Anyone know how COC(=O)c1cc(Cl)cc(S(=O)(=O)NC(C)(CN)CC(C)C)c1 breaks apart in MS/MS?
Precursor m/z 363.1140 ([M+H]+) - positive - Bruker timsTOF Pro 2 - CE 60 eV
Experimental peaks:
M/Z = 67.0538 69.0698 72.0803 77.0373 97.1011 98.0986 114.1279 152.9735 152.9765 153.9812 169.0046
abundance = 0.04 0.68 0.21 0.08 1.00 0.02 0.31 0.12 0.05 0.52 0.22
assignment = - - [C4H10N+] [C6H5+] [C7H13+] - [C7H16N+] [C7H2ClO2+] - [C7H3ClO2+] [C8H6ClO2+]
Ion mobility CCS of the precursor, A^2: 189.8
